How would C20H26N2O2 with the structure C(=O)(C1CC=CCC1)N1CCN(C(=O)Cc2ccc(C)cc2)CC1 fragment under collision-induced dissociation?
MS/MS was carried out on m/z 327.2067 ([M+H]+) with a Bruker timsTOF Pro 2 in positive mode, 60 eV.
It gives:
over 30% at m/z 105.071 [C8H9+].
5 to 30% at m/z 77.040 [C6H5+] / 79.055 [C6H7+] / 81.071 [C6H9+] / 87.093 [C4H11N2+] / 103.055 [C8H7+].
